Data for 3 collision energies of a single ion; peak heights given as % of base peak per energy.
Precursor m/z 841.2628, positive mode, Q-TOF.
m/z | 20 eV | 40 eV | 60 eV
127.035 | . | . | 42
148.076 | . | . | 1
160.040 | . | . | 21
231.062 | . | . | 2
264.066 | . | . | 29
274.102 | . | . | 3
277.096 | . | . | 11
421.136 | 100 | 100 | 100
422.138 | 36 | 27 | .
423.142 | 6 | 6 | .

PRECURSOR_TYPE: [2M+H]+. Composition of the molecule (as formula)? C24H18F2N2O3. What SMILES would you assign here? CN(Cc1ccc(F)c(F)c1)C(=O)c1ccc(CN2C(=O)c3ccccc3C2=O)cc1.
